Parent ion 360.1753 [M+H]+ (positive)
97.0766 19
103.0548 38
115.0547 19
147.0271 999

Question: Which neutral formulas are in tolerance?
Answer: C19H25N3O2S (+3.6 ppm), C16H21N7O3 (-7.1 ppm), C11H24F3N7OS (-9.7 ppm); 63 CHNOPSFCl formulas within 10 ppm
Question: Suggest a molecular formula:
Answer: C19H25N3O2S
Question: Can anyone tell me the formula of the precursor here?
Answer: C19H26N3O2S+
Question: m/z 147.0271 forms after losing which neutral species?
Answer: C10H19N3O2
Question: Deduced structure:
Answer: O=C(CN1CCN(Cc2csc3ccccc23)CC1)N1CCOCC1
Question: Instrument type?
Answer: Bruker timsTOF Pro 2
Question: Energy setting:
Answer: 60 eV
Question: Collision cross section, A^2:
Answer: 186.5
